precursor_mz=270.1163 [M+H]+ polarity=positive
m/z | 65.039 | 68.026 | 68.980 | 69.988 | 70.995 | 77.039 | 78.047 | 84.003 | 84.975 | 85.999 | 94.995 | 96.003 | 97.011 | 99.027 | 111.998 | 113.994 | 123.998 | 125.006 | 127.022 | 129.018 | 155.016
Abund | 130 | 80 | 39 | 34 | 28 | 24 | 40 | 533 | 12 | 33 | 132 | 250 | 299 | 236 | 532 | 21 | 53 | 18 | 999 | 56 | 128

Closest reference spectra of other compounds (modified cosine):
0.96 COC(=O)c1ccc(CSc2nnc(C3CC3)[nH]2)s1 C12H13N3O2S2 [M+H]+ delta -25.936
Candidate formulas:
C13H19NO3S (+1.7 ppm), C10H20FNO4S (-2.5 ppm), C13H16FNO4 (+10.0 ppm); 16 CHNOPSFCl formulas within 10 ppm
Anyone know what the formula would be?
C13H19NO3S
What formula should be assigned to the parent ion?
C13H20NO3S+
Annotated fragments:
127.022 C6H7OS+; 111.998 C5H4OS+; 97.011 C5H5S+; 96.003 C5H4S+; 84.003 C4H4S+
Compound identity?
methyl 5-{[(2-hydroxycyclohexyl)amino]methyl}thiophene-2-carboxylate
Propose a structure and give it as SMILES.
COC(=O)c1ccc(CNC2CCCCC2O)s1
Which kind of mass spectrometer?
Bruker timsTOF Pro 2
Collision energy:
60 eV
CCS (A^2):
165.8
